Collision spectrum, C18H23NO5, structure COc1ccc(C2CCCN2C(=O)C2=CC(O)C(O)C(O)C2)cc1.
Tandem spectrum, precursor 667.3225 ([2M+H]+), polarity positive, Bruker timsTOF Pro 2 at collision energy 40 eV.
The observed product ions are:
334.167 (100) 226.108 (72) 157.050 (30) 139.039 (7) 161.096 (7) 219.102 (6) 208.098 (4)
Ion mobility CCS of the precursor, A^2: 247.9
